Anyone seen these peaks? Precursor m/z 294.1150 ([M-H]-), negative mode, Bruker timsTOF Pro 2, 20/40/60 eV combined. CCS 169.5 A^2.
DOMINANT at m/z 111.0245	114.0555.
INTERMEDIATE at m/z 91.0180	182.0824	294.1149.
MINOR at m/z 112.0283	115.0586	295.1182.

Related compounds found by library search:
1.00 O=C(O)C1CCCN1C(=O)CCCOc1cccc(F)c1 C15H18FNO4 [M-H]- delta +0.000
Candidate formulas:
C15H18FNO4 (+1.0 ppm), C16H14FN5 (-3.5 ppm), C16H19F2NS (+5.6 ppm); 27 CHNOPSFCl formulas within 10 ppm
Write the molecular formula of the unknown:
C15H18FNO4
What's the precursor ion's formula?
C15H17FNO4-
What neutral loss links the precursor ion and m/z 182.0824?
C6H5FO
Annotated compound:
1-[4-(2-fluorophenoxy)butanoyl]pyrrolidine-2-carboxylic acid
Annotation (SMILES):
O=C(O)C1CCCN1C(=O)CCCOc1ccccc1F
